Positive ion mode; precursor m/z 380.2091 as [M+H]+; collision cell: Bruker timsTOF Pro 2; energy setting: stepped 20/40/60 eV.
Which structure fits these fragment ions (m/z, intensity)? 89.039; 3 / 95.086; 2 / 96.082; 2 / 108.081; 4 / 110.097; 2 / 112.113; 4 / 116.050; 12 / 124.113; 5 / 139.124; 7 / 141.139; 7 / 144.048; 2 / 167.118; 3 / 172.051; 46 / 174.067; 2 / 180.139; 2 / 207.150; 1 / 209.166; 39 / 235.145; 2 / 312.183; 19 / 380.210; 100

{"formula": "C21H25N5O2", "fragments": "312.183 C17H22N5O+, 209.166 C12H21N2O+, 172.051 C9H6N3O+", "smiles": "O=C(c1c[nH]nc1-c1ccncc1)N1CCC2(CCCN(C(=O)C3CC3)C2)C1"}
